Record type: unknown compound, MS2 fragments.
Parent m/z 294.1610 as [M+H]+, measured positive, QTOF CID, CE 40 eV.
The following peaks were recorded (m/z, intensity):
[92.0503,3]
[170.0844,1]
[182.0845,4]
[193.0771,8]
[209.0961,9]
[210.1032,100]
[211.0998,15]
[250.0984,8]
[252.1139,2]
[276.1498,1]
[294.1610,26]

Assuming [M+H]+, what neutral mass results? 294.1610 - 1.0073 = 293.1537 Da.
Exam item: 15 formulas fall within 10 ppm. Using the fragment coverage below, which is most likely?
C10H21ClFN7 +2.1 ppm, 16%
C18H19N3O +3.1 ppm, 91%
C8H17F2N9O +4.5 ppm, 90%
C10H23N5O3S +5.3 ppm, 23%
C11H16FN9 +8.4 ppm, 70%
Final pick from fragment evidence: C18H19N3O, at +3.1 ppm, RDBE 11.
Main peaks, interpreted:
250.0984 C15H12N3O+, loss of C3H8
210.1032 C13H12N3+, loss of C5H8O
193.0771 C13H9N2+, loss of C5H11NO
92.0503 C6H6N+, loss of C12H14N2O
Formula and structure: C18H19N3O; CC(C)CC(=O)Nc1cccc(-c2nc3ccccc3[nH]2)c1
